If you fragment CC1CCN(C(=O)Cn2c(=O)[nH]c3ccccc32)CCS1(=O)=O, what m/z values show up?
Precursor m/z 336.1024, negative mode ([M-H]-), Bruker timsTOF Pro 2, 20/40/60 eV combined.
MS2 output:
63.963 ... 0.07
90.986 ... 0.07
117.046 ... 0.15
145.041 ... 0.66
147.057 ... 0.03
162.059 ... 0.05
173.036 ... 0.28
336.103 ... 1.00
